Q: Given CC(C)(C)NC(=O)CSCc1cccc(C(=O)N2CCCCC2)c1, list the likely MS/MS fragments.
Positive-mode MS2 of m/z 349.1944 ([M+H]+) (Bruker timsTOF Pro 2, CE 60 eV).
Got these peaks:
No. M/Z Abundance
1 90.047 9
2 91.055 100
3 106.065 4
4 107.050 4
5 118.042 9
6 119.050 80
7 121.011 21
8 134.061 28
9 135.027 3
10 149.006 32
11 203.131 8
